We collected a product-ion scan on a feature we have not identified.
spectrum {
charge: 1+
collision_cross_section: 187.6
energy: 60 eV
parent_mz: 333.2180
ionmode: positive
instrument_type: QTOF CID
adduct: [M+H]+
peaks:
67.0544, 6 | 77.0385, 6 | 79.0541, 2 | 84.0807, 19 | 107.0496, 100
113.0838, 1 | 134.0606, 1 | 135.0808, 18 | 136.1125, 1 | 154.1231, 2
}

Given [M+H]+, one obtains M = 333.2180 - 1.0073 = 332.2107 Da.
Mass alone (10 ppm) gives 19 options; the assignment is C19H28N2O3, error +2.2 ppm, RDBE 7.
Main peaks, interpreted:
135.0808 C9H11O+, loss of C10H18N2O2
107.0496 C7H7O+, loss of C12H22N2O2; hydroxybenzyl
84.0807 C5H10N+, loss of C14H19NO3
77.0385 C6H5+, loss of C13H24N2O3; phenyl
67.0544 C5H7+, loss of C14H22N2O3
We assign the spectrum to 2-(4-ethoxyphenyl)-N-[(1R,2S)-2-(3-hydroxypyrrolidin-1-yl)cyclopentyl]acetamide, formula C19H28N2O3, SMILES CCOc1ccc(CC(=O)NC2CCCC2N2CCC(O)C2)cc1.
